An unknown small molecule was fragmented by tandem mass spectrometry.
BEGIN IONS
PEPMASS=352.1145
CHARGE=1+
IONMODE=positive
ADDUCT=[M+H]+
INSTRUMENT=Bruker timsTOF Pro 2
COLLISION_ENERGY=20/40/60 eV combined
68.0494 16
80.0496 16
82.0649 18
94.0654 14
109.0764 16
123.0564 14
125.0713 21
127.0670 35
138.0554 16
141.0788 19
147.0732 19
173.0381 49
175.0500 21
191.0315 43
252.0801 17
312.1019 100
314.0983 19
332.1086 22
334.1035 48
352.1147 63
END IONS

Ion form [M+H]+; neutral M computed as 352.1145 - 1.0073 = 351.1072.
Only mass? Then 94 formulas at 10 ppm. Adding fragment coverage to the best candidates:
C12H17F3N5O2P +0.1 ppm, 56%
C13H19F2N3O4S +2.3 ppm, 84%
C11H21F3NO6P +3.9 ppm, 59%
Formula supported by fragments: C13H19F2N3O4S, +2.3 ppm, RDBE 5.
Sub-formulas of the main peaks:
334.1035 C13H18F2N3O3S+, loss of water (H2O)
332.1086 C13H19FN3O4S+, loss of hydrogen fluoride (FH)
312.1019 C13H18N3O4S+, loss of F2H2
173.0381 C6H9N2O2S+, loss of C7H11F2NO2
147.0732 C6H9F2N2+, loss of C7H11NO4S
141.0788 C7H11NO2+, loss of C6H9F2N2O2S
127.0670 C6H8FN2+, loss of C7H12FNO4S
The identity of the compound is Cc1nn(C)c(S(=O)(=O)N2CCCC(CC(=O)O)C2)c1C(F)F, formula C13H19F2N3O4S.
